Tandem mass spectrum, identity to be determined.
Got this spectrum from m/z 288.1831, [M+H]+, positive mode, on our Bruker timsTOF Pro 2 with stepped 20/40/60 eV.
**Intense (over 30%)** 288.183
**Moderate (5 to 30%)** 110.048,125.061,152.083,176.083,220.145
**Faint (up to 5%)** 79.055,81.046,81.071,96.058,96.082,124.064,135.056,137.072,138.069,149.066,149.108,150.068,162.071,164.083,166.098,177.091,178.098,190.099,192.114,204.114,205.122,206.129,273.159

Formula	C15H21N5O
Smiles	COc1c(C)ncnc1N1CCC(Cn2cccn2)CC1
